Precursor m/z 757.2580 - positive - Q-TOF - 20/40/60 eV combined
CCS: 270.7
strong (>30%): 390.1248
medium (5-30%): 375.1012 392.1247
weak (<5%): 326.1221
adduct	[2M+Na]+
formula	C20H21N3O2S
rdbe	12
